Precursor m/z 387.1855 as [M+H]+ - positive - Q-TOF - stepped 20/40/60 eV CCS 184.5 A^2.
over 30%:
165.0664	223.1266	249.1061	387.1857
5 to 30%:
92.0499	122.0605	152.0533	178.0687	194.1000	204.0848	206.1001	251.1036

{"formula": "C20H26N4O2S", "smiles": "COc1ccncc1CNC(=O)N1CCCC(c2nc3c(s2)CCCC3)C1"}
